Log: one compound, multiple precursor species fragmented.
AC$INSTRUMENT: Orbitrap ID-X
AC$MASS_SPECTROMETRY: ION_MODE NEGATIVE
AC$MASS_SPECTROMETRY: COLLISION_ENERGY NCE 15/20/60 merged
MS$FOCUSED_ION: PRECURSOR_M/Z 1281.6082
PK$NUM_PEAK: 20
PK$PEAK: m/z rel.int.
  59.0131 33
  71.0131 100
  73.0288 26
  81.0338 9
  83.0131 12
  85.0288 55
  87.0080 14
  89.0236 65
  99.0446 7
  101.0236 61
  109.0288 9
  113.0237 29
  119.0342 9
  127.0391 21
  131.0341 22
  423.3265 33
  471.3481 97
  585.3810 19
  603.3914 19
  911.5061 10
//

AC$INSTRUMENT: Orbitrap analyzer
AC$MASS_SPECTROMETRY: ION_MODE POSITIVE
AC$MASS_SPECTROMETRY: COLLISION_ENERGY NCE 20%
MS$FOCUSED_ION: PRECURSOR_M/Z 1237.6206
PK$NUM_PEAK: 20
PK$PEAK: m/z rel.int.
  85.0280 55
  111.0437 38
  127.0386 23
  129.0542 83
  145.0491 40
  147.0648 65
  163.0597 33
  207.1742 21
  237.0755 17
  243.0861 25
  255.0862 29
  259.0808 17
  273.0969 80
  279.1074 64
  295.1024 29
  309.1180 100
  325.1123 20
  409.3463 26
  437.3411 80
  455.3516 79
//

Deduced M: 1236.6100 from 1281.6082 as [M+HCOO]-, 1236.6133 from 1237.6206 as [M+H]+.
formula: C59H96O27
fragments: from the [M+HCOO]- precursor, 101.0236 C4H5O3-, 89.0236 C3H5O3-, 85.0288 C4H5O2-, 71.0131 C3H3O2-, 59.0131 C2H3O2-
smiles: CC1OC(OC2C(OC3CCC4(C)C(CCC5(C)C4CC=C4C6CC(C)(C)CCC6(C(=O)OC6OC(COC7OC(CO)C(O)C(O)C7O)C(O)C(O)C6O)CCC45C)C3(C)CO)OCC(O)C2O)C(O)C(OC2OC(CO)C(O)C(O)C2O)C1O
name: Macranthoidin A
main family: Caprifoliaceae
